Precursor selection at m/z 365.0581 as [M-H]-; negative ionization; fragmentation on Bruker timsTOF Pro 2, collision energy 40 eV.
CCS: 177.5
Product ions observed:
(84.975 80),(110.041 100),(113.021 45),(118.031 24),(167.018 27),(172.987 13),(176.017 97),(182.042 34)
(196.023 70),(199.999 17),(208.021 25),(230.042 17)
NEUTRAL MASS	366.0650
CANDIDATE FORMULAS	C15H7F5N6 (+0.4 ppm), C17H13F3N2O2S (+1.1 ppm), C19H12ClFN4O (-8.2 ppm); 161 CHNOPSFCl formulas within 10 ppm
FORMULA	C17H13F3N2O2S
FRAGMENTS	182.042 C9H6F2NO-, 176.017 C9H6NOS-, 113.021 C6H3F2-, 110.041 C6H5FN-, 84.975 C3HOS-
SMILES	O=C(Nc1ccccc1F)C1CSCN1C(=O)c1ccc(F)c(F)c1
NAME	3-(3,4-difluorobenzoyl)-N-(2-fluorophenyl)-1,3-thiazolidine-4-carboxamide
